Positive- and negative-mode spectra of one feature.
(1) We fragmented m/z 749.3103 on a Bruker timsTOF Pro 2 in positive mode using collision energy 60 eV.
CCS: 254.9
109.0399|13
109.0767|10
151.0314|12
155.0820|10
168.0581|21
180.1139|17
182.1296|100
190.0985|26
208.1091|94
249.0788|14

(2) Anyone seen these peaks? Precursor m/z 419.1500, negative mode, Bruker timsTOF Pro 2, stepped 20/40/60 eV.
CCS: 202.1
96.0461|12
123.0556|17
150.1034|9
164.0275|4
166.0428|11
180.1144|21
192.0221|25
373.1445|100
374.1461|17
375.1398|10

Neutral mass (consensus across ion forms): 374.1515 from 749.3103 as [2M+H]+, 374.1518 from 419.1500 as [M+HCOO]-
Molecular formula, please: C19H23ClN4O2. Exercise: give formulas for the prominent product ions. from the [2M+H]+ precursor, 249.0788 C13H14ClN2O+, 182.1296 C9H16N3O+, 180.1139 C9H14N3O+, 168.0581 C9H11ClN+, 109.0399 C5H5N2O+. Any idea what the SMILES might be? Cn1cc(C2(C)CN(C(=O)NC3CC3c3ccc(Cl)cc3)CCO2)cn1.
